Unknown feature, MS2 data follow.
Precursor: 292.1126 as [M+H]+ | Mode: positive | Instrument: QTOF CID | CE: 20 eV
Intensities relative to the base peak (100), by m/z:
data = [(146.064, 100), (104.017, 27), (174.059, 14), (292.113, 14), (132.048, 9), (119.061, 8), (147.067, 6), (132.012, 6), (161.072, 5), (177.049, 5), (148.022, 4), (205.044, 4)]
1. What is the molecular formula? C14H17N3O2S
2. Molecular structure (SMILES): CC(C)NC(=O)CSCc1nc(-c2ccccc2)no1
